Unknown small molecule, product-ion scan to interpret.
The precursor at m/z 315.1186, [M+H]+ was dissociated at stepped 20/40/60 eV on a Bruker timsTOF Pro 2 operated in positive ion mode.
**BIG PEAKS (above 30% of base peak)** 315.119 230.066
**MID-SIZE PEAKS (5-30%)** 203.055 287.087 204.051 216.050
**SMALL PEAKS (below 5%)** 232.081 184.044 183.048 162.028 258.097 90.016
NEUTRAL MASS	314.1103
PRECURSOR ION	C12H14F3N6O+
FRAGMENTS	287.087 C10H10F3N6O+; 232.081 C8H9F3N5+; 230.066 C8H7F3N5+; 216.050 C7H5F3N5+; 204.051 C6H5F3N5+
NEUTRAL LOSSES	C2H4 (ethylene) to 287.087
FORMULA	C12H13F3N6O
RDBE	8
GROUPS	lactam, aniline nitrogen, pyrimidine, trifluoromethyl
SMILES	CCN(c1cc(C(F)(F)F)nc2ncnn12)C1CCNC1=O
